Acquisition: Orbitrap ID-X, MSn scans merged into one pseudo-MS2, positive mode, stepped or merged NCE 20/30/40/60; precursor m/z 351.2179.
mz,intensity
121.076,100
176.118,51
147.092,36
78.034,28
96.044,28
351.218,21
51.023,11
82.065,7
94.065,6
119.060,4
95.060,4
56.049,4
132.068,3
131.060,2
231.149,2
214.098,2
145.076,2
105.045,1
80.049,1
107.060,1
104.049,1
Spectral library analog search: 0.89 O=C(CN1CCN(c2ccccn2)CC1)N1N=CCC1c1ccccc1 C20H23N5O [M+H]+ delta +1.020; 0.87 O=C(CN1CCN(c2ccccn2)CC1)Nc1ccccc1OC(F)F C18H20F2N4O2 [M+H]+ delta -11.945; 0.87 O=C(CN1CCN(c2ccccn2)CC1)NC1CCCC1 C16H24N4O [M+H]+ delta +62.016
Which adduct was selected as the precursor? [M+H]+
Candidate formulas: C21H26N4O (-0.1 ppm), C13H30N6O3S (+1.8 ppm), C19H31N2O2P (-4.8 ppm); 14 CHNOPSFCl formulas within 5 ppm
Neutral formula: C21H26N4O
Moieties: amide; tertiary amine; benzene ring; pyridine; piperazine
Resolved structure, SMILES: c1ccnc(N2CCN(CC(=O)N3CC(Cc4ccccc4)C3)CC2)c1
